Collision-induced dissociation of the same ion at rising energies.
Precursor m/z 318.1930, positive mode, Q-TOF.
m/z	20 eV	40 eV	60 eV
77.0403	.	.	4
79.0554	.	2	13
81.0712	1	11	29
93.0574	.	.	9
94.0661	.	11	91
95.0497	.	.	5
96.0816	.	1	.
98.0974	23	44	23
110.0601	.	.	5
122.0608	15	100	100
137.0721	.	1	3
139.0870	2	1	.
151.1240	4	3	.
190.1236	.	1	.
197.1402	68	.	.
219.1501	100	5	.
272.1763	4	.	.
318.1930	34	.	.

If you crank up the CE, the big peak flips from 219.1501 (C13H19N2O+) to 122.0608 (C7H8NO+).
PRECURSOR_TYPE:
[M+H]+
Based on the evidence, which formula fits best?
C16H23N5O2
Structure, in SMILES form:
Cc1ccc(O)c(CNC2CCCCC2n2cc(CO)nn2)n1
